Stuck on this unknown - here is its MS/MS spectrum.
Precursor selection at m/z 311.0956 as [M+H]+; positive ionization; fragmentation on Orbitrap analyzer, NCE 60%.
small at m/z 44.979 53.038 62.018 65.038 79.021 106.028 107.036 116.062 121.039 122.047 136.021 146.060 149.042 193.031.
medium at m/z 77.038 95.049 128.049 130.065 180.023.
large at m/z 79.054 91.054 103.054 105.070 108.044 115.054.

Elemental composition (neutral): C16H14N4OS
Any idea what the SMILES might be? c1ccccc1CCc1nn2c(-c3ccoc3C)nnc2s1
